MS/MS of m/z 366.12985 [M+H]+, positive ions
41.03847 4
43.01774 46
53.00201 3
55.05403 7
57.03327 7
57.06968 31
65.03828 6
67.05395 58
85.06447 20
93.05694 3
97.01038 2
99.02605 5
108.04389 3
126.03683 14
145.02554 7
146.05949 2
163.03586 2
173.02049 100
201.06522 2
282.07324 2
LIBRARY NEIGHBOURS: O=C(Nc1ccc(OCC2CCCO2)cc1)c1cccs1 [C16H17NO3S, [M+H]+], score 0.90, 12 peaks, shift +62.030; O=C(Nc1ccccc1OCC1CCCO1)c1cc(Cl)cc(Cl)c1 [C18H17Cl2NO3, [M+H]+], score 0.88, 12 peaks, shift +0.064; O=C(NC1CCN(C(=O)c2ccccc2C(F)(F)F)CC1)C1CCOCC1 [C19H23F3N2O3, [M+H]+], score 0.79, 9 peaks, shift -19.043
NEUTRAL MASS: 365.1239
CANDIDATE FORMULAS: C19H18F3NO3 (-3.6 ppm), C15H24ClNO7 (-4.3 ppm), C14H24FN3O3S2 (-4.8 ppm); 48 CHNOPSFCl formulas within 5 ppm
FORMULA: C19H18F3NO3
FRAGMENTS: 173.02049 C8H4F3O+; 67.05395 C5H7+; 43.01774 C2H3O+
DIAGNOSTIC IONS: 57.06968 = butyl cation
GROUPS: amide, benzene ring, trifluoromethyl
SMILES: O=C(Nc1ccc(OCC2CCCO2)cc1)c1cccc(C(F)(F)F)c1
INSTRUMENT: Orbitrap ID-X
COLLISION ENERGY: NCE 60
